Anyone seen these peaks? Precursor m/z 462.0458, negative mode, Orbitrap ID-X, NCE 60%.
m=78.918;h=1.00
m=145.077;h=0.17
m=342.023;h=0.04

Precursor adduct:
[M-H]-
Chemical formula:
C23H18BrN3O3
Output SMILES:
Cc1cc(C=C(C#N)C(=O)Nc2cccc(Br)c2)c(C)n1-c1ccc(C(=O)O)cc1
